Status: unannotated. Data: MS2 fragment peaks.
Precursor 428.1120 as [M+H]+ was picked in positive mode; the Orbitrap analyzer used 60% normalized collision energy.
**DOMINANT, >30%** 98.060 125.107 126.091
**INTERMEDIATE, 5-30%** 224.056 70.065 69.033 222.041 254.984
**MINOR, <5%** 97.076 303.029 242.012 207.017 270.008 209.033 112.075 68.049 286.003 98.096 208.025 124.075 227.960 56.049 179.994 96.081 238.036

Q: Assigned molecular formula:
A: C18H25N3O3S3
Q: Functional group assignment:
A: lactam; sulfonamide; thiophene; thiazole
Q: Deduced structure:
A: CC(C)(C)c1csc(-c2csc(S(=O)(=O)NCCCN3CCCC3=O)c2)n1
Q: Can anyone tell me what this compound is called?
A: 4-(4-tert-butyl-1,3-thiazol-2-yl)-N-[3-(2-oxopyrrolidin-1-yl)propyl]thiophene-2-sulfonamide
